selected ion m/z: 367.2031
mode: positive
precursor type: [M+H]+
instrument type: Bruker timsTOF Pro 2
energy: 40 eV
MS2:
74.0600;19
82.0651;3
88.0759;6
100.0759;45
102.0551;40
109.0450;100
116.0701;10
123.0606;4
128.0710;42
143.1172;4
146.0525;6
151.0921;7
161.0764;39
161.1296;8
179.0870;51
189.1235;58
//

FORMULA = C19H27FN2O4
FRAGMENTS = 189.1235 C8H17N2O3+, 179.0870 C11H12FO+, 161.0764 C11H10F+, 128.0710 C6H10NO2+, 109.0450 C7H6F+, 102.0551 C4H8NO2+, 100.0759 C5H10NO+, 74.0600 C3H8NO+
SMILES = c1ccc(CC(C)CC(=O)N2CCOC(CN(C)CC(=O)O)C2)cc1F
